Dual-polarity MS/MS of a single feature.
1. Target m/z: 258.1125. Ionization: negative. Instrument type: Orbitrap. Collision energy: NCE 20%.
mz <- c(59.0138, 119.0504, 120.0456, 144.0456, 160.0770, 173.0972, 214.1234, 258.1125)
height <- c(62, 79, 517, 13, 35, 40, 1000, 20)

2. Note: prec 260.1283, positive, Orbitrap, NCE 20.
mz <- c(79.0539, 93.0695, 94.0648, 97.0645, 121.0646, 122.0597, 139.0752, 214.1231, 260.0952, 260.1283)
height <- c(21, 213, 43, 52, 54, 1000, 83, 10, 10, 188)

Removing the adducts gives 259.1198 from 258.1125 as [M-H]-; 259.1210 from 260.1283 as [M+H]+.
formula: C15H17NO3
fragments: from the [M-H]- precursor, 214.1234 C14H16NO-, 160.0770 C10H10NO-, 120.0456 C7H6NO-, 119.0504 C8H7O-, 59.0138 C2H3O2-
class: Organic acids and derivatives > Carboxylic acids and derivatives > Amino acids, peptides, and analogues
smiles: C(C=CC)=CC(CC(=O)O)Nc1ccc(C=O)cc1
